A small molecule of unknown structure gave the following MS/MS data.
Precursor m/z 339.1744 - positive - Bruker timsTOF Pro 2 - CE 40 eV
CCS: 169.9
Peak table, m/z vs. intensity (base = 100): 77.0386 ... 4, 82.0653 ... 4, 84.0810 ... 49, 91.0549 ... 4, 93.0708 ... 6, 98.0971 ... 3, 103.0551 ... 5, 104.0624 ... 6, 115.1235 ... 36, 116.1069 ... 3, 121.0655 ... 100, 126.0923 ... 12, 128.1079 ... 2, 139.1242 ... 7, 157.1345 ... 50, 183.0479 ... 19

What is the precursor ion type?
[M+H]+
Determine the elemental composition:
C17H26N2O3S
Structure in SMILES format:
CC(=O)N1CCC(CN(C)C(C)c2ccc(S(C)(=O)=O)cc2)C1
What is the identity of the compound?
1-[3-({[1-(4-methanesulfonylphenyl)ethyl](methyl)amino}methyl)pyrrolidin-1-yl]ethan-1-one
